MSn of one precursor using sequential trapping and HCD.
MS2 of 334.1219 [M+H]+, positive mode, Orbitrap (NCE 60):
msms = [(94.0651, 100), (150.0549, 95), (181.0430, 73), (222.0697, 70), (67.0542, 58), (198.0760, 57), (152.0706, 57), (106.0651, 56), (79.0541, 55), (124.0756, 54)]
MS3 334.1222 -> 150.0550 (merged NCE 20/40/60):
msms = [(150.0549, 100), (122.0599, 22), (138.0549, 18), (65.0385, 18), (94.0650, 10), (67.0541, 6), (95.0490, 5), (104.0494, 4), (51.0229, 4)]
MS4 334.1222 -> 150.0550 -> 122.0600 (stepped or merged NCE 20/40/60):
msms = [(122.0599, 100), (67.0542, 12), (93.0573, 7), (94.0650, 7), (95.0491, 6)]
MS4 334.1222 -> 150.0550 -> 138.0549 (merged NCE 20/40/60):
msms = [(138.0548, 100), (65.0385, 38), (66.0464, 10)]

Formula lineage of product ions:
C16H20N3O3S+ -(C8H12N2OS)-> C8H8NO2+ -(CO)-> C7H8NO+
C16H20N3O3S+ -(C8H12N2OS)-> C8H8NO2+ -(C)-> C7H8NO2+
Elemental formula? C16H19N3O3S. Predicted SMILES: O=C(Nc1nc2c(s1)CCCC2)c1coc(C2CCOCC2)n1.
